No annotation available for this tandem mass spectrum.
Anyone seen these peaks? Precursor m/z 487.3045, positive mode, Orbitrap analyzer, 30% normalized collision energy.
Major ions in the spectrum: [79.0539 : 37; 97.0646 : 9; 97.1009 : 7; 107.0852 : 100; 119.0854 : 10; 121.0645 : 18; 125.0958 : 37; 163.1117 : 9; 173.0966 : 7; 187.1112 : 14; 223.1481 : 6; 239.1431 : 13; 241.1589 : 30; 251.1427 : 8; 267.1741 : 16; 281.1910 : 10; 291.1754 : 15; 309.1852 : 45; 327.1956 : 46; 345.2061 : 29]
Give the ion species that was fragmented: [M+H]+. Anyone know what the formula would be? C29H42O6. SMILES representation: CC12CCC(=O)C=C1CCC1C2C(O)CC2(C)C1CCC2(O)C(=O)COC(=O)CCC1CCCC1. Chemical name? Hydrocortisone cypionate.
